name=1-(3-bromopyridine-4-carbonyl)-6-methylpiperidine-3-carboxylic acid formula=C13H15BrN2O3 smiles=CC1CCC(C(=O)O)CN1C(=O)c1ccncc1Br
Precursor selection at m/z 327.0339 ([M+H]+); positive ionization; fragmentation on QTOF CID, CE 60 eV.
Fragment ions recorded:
        m/z  intensidad  asignación
   157.9605         100    C5H5BrN+
    79.0421          25      C5H5N+
   156.9533           8    C5H4BrN+
    78.0344           8      C5H4N+
    81.0704           7       C6H9+
   155.9440           4    C5H3BrN+
   173.9552           4
    96.0814           3     C6H10N+
